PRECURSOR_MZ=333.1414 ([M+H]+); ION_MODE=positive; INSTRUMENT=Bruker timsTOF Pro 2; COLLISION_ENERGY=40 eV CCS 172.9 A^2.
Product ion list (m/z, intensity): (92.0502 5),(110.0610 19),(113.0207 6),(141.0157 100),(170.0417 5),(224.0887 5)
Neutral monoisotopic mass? 332.1336. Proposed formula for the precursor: C18H19F2N2O2+. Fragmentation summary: 224.0887 C12H12F2NO+; 170.0417 C8H6F2NO+; 141.0157 C7H3F2O+; 113.0207 C6H3F2+. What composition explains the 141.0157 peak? C7H3F2O+. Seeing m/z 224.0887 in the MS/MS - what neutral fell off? C6H7NO. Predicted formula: C18H18F2N2O2. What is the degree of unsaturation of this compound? 10. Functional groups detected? amide, benzene ring, pyridine, piperidine, aryl fluoride. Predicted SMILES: Cc1cccc(OC2CCN(C(=O)c3ccc(F)c(F)c3)CC2)n1.
